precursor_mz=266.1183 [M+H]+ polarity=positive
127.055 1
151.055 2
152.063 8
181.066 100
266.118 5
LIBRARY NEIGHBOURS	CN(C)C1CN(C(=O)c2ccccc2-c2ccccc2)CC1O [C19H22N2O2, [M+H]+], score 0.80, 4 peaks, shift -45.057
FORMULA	C17H15NO2
PRECURSOR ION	C17H16NO2+
FRAGMENTS	181.066 C13H9O+, 152.063 C12H8+
GROUPS	amide; benzene ring
SMILES	C=CCNC(=O)C1c2ccccc2Oc2ccccc21
INSTRUMENT	Bruker timsTOF Pro 2
COLLISION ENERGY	20/40/60 eV combined
CCS	157.3
